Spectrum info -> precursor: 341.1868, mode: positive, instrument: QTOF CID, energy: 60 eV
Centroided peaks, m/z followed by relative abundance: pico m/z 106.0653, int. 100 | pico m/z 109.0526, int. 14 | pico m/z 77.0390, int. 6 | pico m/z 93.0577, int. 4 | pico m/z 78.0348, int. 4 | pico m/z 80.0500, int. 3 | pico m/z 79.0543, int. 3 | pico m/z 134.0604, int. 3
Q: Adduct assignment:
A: [M+H]+
Q: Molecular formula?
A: C20H24N2O3
Q: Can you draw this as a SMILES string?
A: O=C(CCc1ccncc1)Nc1ccc(OCC2CCOCC2)cc1
